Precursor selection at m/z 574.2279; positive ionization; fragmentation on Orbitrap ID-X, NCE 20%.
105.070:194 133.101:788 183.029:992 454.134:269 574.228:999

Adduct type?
[M+H]+
Formula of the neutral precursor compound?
C33H35NO6S
Deduce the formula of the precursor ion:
C33H36NO6S+
Determine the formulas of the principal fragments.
454.134 C24H24NO6S+, 133.101 C10H13+, 105.070 C8H9+
Likely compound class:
Benzene and substituted derivatives / Anilides
Report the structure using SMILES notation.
CC(C)c1ccccc1Cc1cc(C(=O)Nc2ccc(S(=O)(=O)c3ccccc3C(C)(C)C)cc2)c(O)c(O)c1O
Which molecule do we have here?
TW-37
